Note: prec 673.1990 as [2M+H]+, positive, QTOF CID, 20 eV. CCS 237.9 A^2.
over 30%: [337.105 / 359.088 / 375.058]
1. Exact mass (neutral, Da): 336.0944
2. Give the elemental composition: C16H17FN2O3S
